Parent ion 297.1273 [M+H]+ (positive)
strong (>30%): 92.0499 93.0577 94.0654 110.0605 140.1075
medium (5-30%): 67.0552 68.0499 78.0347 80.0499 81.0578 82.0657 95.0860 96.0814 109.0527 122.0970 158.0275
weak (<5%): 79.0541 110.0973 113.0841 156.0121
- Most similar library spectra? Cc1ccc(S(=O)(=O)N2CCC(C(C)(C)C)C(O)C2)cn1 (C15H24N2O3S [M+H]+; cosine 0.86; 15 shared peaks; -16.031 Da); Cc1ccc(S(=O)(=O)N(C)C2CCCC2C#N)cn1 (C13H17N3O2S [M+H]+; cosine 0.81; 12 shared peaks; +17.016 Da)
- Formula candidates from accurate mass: C14H18ClFN4 (-1.3 ppm), C14H20N2O3S (+1.9 ppm), C12H22FO5P (+3.8 ppm); 33 CHNOPSFCl formulas within 10 ppm
- Formula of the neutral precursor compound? C14H20N2O3S
- Canonical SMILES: Cc1ccc(S(=O)(=O)N2CCC(C3CCOC3)C2)cn1
- Instrument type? Bruker timsTOF Pro 2
- Energy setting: 40 eV
- CCS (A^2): 173.1
